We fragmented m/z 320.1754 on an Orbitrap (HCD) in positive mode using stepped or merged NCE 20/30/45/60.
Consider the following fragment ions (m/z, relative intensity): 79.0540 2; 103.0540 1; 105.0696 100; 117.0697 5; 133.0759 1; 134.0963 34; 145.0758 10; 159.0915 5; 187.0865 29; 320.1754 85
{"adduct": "[M+H]+", "precursor_ion": "C20H22N3O+", "formula": "C20H21N3O", "rdbe": "12", "groups": "lactam, benzene ring, imidazole", "smiles": "Cn1c(C2CC(=O)N(CCc3ccccc3)C2)nc2ccccc21"}
